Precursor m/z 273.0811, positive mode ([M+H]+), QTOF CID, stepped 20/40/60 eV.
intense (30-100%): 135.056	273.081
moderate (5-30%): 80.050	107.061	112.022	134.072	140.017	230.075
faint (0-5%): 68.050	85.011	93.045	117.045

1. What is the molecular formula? C13H12N4OS
2. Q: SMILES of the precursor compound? n1(C)ccc(C=Cc2nc(=O)c3c(C)csc3[nH]2)n1
3. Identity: 5-methyl-2-[2-(1-methyl-1H-pyrazol-3-yl)ethenyl]-1H,4H-thieno[2,3-d]pyrimidin-4-one
